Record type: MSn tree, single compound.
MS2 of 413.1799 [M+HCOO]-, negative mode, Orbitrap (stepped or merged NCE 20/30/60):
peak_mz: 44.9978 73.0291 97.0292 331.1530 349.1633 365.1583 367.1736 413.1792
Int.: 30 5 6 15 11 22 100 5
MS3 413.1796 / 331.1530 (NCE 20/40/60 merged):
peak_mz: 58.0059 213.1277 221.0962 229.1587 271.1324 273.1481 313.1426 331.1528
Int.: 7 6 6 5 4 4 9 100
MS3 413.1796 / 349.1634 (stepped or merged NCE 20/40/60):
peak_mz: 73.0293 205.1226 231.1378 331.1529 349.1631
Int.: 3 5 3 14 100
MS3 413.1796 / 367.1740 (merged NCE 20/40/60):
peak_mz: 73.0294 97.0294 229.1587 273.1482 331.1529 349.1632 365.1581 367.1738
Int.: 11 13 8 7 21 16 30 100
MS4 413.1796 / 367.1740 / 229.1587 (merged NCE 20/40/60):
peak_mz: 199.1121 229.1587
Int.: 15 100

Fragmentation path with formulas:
C20H29O9-, minus CH6O4 gives C19H23O5-
C20H29O9-, minus CH4O3 gives C19H25O6-
C20H29O9-, minus CH2O2 gives C19H27O7-, minus C3H6O6 gives C16H21O-
Q: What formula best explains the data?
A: C19H28O7
Q: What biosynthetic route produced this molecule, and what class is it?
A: Terpenoids; Triterpenoids; Quassinoids
Q: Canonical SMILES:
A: C=C1CC(O)C(O)C2(C)C1C(O)C1OC(=O)C3C(C)C(O)C(O)C2C13C
Q: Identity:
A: Longilactone, delta-4(18)-Isomer, 2alpha-alcoho
